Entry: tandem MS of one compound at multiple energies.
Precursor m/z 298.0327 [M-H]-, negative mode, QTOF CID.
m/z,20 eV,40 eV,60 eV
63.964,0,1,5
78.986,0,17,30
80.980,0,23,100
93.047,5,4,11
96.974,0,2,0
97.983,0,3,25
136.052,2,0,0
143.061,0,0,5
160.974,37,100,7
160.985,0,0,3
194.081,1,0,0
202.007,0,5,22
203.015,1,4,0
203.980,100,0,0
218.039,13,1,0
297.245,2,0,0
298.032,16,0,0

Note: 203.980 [C6H6NO3S2-] is the top peak at low CE, replaced by 80.980 [C4HS-] once the energy is high.
Note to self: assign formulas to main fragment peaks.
218.039 C10H8N3OS-; 203.980 C6H6NO3S2-; 202.007 C9H4N3OS-; 160.974 C5H5O2S2-; 93.047 C5H5N2-; 80.980 C4HS-; 78.986 CH3O2S-
Elemental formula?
C11H13N3O3S2
Structure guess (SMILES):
CC(NC(=O)c1ccc(S(C)(=O)=O)s1)c1ncc[nH]1
